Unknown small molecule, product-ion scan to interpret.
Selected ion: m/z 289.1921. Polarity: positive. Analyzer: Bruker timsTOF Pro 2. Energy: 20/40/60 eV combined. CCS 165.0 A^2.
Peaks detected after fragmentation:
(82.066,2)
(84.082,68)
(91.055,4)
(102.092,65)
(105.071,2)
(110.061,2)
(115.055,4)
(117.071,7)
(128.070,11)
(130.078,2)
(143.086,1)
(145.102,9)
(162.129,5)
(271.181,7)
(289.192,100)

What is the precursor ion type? [M+H]+. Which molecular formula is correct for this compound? C17H24N2O2. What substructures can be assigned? alcohol, urea, benzene ring, piperidine. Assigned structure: O=C(NCCC1Cc2ccccc2C1)N1CCCC(O)C1. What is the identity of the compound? N-[2-(2,3-dihydro-1H-inden-2-yl)ethyl]-3-hydroxypiperidine-1-carboxamide.
